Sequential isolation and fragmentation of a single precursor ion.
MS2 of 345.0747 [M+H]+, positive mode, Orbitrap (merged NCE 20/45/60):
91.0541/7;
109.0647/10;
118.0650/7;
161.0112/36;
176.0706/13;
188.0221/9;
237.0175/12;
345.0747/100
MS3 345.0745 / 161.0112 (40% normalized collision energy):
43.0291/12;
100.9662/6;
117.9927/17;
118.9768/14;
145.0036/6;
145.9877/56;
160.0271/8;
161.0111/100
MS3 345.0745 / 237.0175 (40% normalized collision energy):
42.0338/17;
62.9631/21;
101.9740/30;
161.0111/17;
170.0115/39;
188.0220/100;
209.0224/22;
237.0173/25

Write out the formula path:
C16H14ClN4O3+, minus C11H8N2O gives C5H6ClN2O2+
C16H14ClN4O3+, minus C7H8O gives C9H6ClN4O2+
- Best-fit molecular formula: C16H13ClN4O3
- Tentative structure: COc1cnn(-c2cc(Oc3ccc(C)cc3)ncn2)c(=O)c1Cl
